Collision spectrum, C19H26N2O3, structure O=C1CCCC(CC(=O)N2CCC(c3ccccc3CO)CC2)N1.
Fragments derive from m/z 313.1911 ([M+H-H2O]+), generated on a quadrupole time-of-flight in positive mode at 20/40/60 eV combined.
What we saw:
{68.049, 61} C4H6N+
{82.065, 90} C5H8N+
{98.060, 171} C5H8NO+
{125.084, 195} C7H11NO+
{174.128, 1000} C12H16N+
{216.139, 166} C14H18NO+
{313.192, 363} C19H25N2O2+
